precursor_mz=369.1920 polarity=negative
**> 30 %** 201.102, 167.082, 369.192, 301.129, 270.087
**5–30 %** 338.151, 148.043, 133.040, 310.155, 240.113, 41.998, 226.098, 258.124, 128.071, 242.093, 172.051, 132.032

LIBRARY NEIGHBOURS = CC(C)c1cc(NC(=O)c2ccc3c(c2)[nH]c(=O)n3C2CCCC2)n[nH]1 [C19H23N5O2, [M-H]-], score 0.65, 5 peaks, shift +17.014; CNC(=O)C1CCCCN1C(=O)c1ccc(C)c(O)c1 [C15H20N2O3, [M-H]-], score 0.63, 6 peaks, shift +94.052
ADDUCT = [M-H]-
NEUTRAL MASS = 370.2005
FORMULA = C20H26N4O3
PRECURSOR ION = C20H25N4O3-
SMILES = CNC(=O)C1CCCCN1C(=O)c1ccc2c(c1)[nH]c(=O)n2C1CCCC1
INSTRUMENT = Orbitrap ID-X
COLLISION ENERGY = NCE 45%
